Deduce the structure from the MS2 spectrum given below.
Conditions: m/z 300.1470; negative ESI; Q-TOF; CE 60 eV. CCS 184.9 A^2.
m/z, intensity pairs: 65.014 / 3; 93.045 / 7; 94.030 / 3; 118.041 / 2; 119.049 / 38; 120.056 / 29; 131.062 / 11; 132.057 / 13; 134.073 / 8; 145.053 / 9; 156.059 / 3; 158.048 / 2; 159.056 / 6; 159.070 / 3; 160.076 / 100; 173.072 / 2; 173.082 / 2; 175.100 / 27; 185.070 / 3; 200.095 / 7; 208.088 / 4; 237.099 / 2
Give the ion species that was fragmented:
[M-H]-
Empirical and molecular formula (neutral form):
C15H19N5O2
Proposed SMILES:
Cc1nn(C)c(C)c1-c1cc(C(=O)NC2C3COCC32)[nH]n1
